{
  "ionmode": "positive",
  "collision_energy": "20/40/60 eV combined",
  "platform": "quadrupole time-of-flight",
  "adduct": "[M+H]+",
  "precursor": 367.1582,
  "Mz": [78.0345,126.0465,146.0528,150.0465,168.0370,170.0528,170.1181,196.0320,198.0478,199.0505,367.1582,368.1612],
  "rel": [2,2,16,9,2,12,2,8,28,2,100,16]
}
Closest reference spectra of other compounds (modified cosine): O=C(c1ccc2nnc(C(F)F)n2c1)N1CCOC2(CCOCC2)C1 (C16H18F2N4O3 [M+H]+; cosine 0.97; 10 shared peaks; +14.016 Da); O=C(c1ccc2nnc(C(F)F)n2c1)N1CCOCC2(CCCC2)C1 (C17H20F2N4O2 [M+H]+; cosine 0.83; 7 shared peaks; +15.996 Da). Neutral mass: 366.1503. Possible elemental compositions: C9H22ClF3N8O2 (+0.8 ppm), C17H20F2N4O3 (+1.6 ppm), C11H21F2N8O2P (+4.4 ppm), C22H20F2N2O (-9.4 ppm); 83 CHNOPSFCl formulas within 10 ppm. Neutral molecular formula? C17H20F2N4O3. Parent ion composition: C17H21F2N4O3+. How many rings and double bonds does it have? 9. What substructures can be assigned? amide, pyridine, morpholine. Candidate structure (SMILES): CC1CN(C(=O)c2ccc3nnc(C(F)F)n3c2)CC2(CCOCC2)O1.
